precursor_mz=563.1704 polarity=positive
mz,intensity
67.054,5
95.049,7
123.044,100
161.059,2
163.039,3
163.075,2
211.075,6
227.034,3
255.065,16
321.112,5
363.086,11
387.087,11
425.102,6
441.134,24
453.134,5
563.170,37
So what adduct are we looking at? [M+H]+
Formulas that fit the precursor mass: C34H26O8 (+0.6 ppm), C20H37ClFN4O5PS2 (+2.8 ppm), C19H33ClF2N6O5S2 (+3.7 ppm), C26H37Cl2O7P (-4.0 ppm); 350 CHNOPSFCl formulas within 5 ppm
So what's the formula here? C34H26O8
Can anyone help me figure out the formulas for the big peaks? 441.134 C27H21O6+; 425.102 C26H17O6+; 387.087 C23H15O6+; 363.086 C21H15O6+; 255.065 C15H11O4+; 211.075 C14H11O2+; 123.044 C7H7O2+; 95.049 C6H7O+
Which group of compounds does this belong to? Phenylpropanoids and polyketides / 2-arylbenzofuran flavonoids
Classification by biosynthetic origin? Shikimates and Phenylpropanoids; Isoflavonoids; 2-arylbenzofurans
Structural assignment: CC1=CC2c3c(O)cc(-c4cc5ccc(O)cc5o4)cc3OC3(c4ccc(O)cc4O)Oc4cc(O)ccc4C(C1)C23
Q: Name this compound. Albanol A
Reported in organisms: Morus alba, Morus lhou, Sorocea bonplandii, among others
MS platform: Orbitrap ID-X
Which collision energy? stepped or merged NCE 20/45/60
